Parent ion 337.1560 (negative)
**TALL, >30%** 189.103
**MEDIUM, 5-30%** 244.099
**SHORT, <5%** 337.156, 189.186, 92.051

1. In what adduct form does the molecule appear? [M-H]-
2. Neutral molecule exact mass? 338.1630
3. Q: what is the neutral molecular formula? C20H22N2O3
4. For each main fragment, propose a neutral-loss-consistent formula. 244.099 C14H14NO3-, 189.103 C11H13N2O-
5. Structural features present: amide, methoxy, benzene ring, pyrrolidine
6. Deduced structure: COc1cccc(CC(=O)N2CCCC2C(=O)Nc2ccccc2)c1
7. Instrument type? Bruker timsTOF Pro 2
8. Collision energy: 20 eV
9. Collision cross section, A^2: 181.7
